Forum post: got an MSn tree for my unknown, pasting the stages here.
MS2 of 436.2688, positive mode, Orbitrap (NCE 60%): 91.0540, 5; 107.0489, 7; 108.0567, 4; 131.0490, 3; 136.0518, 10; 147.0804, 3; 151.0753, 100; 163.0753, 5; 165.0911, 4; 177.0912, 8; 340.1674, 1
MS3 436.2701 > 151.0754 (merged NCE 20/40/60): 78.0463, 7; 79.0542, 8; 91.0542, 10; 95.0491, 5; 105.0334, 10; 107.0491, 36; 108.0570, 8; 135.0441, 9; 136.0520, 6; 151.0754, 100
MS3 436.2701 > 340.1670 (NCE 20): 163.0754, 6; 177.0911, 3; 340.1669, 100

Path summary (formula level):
C24H38NO6+ -(C15H27NO4)-> C9H11O2+
C24H38NO6+ -(C3H14NO2)-> C21H24O4+
{"adduct": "[M+NH4]+", "formula": "C24H34O6", "np_class": "Shikimates and Phenylpropanoids / Lignans", "name": "Phyllanthin", "smiles": "c1(OC)ccc(CC(COC)C(COC)Cc2ccc(OC)c(OC)c2)cc1OC"}
